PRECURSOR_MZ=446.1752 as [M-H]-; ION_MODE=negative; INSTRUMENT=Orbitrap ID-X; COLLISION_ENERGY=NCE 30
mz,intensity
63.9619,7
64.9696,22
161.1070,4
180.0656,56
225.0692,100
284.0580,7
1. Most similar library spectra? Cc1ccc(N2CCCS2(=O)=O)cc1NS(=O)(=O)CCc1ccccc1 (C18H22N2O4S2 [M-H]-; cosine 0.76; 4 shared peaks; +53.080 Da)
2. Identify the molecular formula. C22H29N3O5S
3. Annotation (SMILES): O=C(NCCCS(=O)(=O)N1CCN(c2ccccc2)CC1)c1cc(OC)cc(OC)c1
